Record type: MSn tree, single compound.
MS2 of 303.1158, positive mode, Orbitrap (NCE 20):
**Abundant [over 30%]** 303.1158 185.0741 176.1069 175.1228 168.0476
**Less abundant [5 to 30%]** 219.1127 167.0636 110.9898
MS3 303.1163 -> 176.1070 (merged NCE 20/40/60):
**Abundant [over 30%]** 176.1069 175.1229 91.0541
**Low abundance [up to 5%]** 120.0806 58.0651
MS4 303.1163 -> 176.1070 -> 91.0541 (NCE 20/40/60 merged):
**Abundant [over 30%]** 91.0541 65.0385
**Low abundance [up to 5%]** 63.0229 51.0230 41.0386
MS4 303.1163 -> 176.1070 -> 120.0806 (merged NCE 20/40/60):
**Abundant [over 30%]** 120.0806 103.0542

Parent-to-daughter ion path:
C16H19N2O2S+ -(C5H5NOS)-> C11H14NO+ -(C4H7NO)-> C7H7+
C16H19N2O2S+ -(C5H5NOS)-> C11H14NO+ -(C3H4O)-> C8H10N+
1. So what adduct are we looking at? [M+H]+
2. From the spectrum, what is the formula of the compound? C16H18N2O2S
3. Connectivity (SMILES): O=C(Cc1ccccc1)NCCCNC(=O)c1cccs1
